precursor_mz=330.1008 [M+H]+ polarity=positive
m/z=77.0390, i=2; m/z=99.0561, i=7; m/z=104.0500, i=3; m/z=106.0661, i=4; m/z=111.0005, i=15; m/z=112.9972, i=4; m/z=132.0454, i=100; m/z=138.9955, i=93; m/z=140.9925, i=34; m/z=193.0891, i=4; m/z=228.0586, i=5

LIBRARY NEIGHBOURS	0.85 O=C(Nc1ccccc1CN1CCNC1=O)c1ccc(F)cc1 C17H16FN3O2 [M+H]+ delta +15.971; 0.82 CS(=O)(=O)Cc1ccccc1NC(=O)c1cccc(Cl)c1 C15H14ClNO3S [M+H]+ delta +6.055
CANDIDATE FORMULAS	C14H19NO6S (+0.7 ppm), C17H16ClN3O2 (+1.3 ppm), C15H12FN5O3 (+3.4 ppm); 61 CHNOPSFCl formulas within 10 ppm
FORMULA	C17H16ClN3O2
DIAGNOSTIC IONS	77.0390 = phenyl
SMILES	O=C(Nc1ccccc1CN1CCNC1=O)c1ccccc1Cl
INSTRUMENT	Bruker timsTOF Pro 2
COLLISION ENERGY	40 eV
CCS	172.7
